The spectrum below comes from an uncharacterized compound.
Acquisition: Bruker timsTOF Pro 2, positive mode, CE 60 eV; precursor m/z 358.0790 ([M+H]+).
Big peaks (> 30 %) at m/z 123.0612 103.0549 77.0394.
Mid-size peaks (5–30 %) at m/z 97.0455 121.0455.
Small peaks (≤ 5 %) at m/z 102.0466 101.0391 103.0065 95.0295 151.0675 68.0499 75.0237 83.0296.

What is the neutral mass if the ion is [M+H]+? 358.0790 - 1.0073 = 357.0717 Da.
Elemental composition C15H17ClFN3O2S (+0.9 ppm, RDBE 8), picked from 118 formulas within 10 ppm.
MS2 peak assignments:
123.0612 C8H8F+, loss of C7H10ClN3O2S
121.0455 C8H6F+, loss of C7H12ClN3O2S
103.0065 C3H4ClN2+, loss of C12H14FNO2S
101.0391 C8H5+, loss of C7H13ClFN3O2S
Fragmentation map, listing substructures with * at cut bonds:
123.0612 *c1cc(C)c(F)c(C)c1
121.0455 *c1cc(C)c(F)c(C)c1
103.0065 *n1cc(Cl)cn1
101.0391 *c1cc(C)c(*)c(C)c1
Formula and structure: C15H17ClFN3O2S; Cc1cc(S(=O)(=O)N2CCC(n3cc(Cl)cn3)C2)cc(C)c1F
